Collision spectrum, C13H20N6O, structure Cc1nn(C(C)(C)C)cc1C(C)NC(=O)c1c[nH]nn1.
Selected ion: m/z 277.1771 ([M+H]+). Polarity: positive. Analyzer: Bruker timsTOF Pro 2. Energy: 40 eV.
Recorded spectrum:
strong (>30%): 109.0767 [C6H9N2+]
medium (5-30%): 152.0827 [C7H10N3O+] 83.0630
